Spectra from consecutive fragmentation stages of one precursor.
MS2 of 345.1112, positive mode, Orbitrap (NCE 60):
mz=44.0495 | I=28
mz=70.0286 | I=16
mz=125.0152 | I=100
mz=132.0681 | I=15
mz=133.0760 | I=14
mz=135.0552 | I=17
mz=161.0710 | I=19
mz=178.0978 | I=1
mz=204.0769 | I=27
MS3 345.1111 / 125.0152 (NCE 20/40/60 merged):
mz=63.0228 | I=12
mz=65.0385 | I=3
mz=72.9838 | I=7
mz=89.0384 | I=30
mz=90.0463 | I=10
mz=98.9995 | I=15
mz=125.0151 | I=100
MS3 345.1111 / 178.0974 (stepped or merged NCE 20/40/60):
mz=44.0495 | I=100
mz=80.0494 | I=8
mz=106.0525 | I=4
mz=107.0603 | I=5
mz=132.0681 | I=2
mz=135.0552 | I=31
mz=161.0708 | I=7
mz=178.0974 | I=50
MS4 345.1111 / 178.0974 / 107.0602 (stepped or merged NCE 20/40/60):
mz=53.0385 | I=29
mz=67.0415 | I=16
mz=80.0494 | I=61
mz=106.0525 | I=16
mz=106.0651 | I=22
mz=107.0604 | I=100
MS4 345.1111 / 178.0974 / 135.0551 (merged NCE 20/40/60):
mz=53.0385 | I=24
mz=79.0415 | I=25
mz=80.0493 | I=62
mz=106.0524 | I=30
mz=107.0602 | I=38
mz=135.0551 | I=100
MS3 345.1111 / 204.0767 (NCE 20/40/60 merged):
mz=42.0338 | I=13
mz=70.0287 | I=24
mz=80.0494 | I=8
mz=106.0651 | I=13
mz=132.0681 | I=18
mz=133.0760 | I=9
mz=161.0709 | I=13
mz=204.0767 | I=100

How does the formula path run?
C17H18ClN4O2+, minus C10H12N4O2 gives C7H6Cl+
C17H18ClN4O2+, minus C8H6ClNO gives C9H12N3O+, minus C3H5NO gives C6H7N2+
C17H18ClN4O2+, minus C8H6ClNO gives C9H12N3O+, minus C2H5N gives C7H7N2O+
C17H18ClN4O2+, minus C7H8ClN gives C10H10N3O2+
{"adduct": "[M+H]+", "formula": "C17H17ClN4O2", "smiles": "O=C(NCCn1cc(-c2ccoc2)cn1)NCc1ccc(Cl)cc1"}
